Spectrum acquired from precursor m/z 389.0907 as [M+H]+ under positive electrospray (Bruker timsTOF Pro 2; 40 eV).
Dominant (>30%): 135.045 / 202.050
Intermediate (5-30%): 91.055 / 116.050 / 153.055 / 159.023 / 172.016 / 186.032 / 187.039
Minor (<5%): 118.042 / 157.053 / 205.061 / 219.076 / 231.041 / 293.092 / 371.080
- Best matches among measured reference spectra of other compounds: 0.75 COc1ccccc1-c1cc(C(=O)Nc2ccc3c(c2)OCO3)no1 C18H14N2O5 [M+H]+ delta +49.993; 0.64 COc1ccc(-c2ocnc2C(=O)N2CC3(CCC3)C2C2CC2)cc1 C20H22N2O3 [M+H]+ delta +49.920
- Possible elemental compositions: C9H21Cl2F3N6OS (+1.9 ppm), C19H17ClN2O5 (+2.1 ppm), C12H20O14 (-4.8 ppm), C20H20O4S2 (+8.0 ppm), C13H15ClF2N8S (+9.6 ppm); 186 CHNOPSFCl formulas within 10 ppm
- What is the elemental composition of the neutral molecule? C19H17ClN2O5
- Groups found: amide; methoxy; benzene ring; aryl chloride
- Candidate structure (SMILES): COc1cc(Cl)c(NC(=O)c2cc(-c3ccccc3OC)on2)cc1OC
- Which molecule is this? N-(2-chloro-4,5-dimethoxyphenyl)-5-(2-methoxyphenyl)-1,2-oxazole-3-carboxamide
